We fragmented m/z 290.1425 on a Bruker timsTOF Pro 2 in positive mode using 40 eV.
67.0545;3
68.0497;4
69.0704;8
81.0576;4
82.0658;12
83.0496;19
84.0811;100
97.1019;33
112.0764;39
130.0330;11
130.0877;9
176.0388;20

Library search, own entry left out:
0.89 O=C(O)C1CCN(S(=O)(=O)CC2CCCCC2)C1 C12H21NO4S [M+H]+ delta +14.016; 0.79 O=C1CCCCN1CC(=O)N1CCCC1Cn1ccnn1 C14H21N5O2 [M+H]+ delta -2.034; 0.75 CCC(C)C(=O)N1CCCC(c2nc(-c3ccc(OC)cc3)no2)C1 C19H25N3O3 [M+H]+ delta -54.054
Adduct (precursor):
[M+H]+
Mass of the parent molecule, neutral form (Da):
289.1348
Proposed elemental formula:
C13H23NO4S
Main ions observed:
176.0388 C6H10NO3S+; 112.0764 C6H10NO+; 97.1019 C7H13+; 84.0811 C5H10N+; 83.0496 C5H7O+
Inferred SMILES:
C1CCCCC1CS(=O)(=O)N1CC(C)C(C(=O)O)C1
